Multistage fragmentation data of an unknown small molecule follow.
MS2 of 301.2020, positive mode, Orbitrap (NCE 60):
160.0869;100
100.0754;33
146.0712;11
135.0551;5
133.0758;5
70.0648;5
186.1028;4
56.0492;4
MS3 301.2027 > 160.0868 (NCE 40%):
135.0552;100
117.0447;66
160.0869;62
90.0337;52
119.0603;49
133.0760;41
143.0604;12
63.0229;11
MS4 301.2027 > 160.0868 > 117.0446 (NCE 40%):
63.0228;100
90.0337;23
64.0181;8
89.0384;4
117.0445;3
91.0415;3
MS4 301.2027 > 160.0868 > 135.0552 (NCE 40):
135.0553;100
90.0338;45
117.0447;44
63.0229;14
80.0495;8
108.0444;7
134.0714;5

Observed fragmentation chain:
C17H25N4O+ -(C8H15NO)-> C9H10N3+ -(C2H5N)-> C7H5N2+
1. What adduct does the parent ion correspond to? [M+H]+
2. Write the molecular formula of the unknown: C17H24N4O
3. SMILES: Cc1nc(N2CCCC(CN3CCOCC3)C2)ccc1C#N
